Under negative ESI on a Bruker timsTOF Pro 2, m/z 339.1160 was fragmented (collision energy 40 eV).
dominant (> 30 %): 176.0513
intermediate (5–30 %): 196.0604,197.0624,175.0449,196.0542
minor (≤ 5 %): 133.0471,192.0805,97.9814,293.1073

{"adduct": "[M+HCOO]-", "precursor_ion": "C16H17F2N2O4-", "formula": "C15H16F2N2O2", "rdbe": "8", "groups": "amide; benzene ring; aryl fluoride", "smiles": "CC1(C(N)=O)CN(C(=O)C2CC2c2ccc(F)cc2F)C1"}
